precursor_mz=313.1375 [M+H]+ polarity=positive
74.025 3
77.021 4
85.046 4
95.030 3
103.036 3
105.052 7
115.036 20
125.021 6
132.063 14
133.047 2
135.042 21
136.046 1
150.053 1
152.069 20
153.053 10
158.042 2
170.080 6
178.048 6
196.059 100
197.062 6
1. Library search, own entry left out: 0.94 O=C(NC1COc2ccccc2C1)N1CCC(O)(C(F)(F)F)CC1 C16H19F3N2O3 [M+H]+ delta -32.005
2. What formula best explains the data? C12H19F3N2O4
3. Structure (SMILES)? O=C(NCC1COCCO1)N1CCC(O)(C(F)(F)F)CC1
4. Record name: N-[(1,4-dioxan-2-yl)methyl]-4-hydroxy-4-(trifluoromethyl)piperidine-1-carboxamide
5. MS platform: Bruker timsTOF Pro 2
6. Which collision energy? 40 eV
7. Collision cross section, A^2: 167.3
